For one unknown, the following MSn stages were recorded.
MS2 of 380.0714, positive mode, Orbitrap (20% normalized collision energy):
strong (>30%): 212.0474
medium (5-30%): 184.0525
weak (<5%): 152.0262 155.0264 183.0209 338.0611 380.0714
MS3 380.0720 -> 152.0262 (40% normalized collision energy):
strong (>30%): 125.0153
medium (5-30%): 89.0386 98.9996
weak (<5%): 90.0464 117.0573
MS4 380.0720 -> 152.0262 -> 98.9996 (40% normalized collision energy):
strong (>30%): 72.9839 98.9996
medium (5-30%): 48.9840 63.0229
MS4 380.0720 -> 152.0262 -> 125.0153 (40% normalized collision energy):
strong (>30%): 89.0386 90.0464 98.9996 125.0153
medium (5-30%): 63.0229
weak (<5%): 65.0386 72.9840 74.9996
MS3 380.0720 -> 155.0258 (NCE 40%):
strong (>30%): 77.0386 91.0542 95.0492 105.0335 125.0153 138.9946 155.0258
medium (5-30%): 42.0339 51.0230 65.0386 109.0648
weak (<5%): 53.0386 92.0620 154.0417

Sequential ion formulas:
C18H19ClNO4S+ -(C10H12O4S)-> C8H7ClN+ -(C3H3N)-> C5H4Cl+
C18H19ClNO4S+ -(C10H12O4S)-> C8H7ClN+ -(CHN)-> C7H6Cl+
C18H19ClNO4S+ -(C10H11NO3S)-> C8H8ClO+
What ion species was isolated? [M+H]+
Molecular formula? C18H18ClNO4S
Inferred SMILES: c1ccc(C(C(=O)OC)N2CCc3sc(OC(C)=O)cc3C2)c(Cl)c1
Name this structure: vicagrel
